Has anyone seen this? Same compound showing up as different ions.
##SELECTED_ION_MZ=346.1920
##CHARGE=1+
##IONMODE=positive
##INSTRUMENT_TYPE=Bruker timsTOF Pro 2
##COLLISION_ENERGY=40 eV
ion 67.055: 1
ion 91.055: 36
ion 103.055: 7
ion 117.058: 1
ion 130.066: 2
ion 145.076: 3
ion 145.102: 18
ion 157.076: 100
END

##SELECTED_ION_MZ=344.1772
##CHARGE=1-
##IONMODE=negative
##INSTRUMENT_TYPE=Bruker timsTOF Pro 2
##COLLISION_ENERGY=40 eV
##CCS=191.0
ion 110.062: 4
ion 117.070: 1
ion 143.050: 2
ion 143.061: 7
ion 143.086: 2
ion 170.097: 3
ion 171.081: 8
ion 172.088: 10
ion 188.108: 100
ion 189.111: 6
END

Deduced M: 345.1847 from 346.1920 as [M+H]+; 345.1845 from 344.1772 as [M-H]-.
Question: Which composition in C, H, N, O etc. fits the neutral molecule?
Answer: C22H23N3O
Question: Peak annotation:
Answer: from the [M+H]+ precursor, 157.076 C10H9N2+, 145.102 C11H13+, 103.055 C8H7+, 91.055 C7H7+
Question: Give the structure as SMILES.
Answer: c1ccc(-c2cnc(CNC(=O)C3CCCC3c3ccccc3)[nH]2)cc1
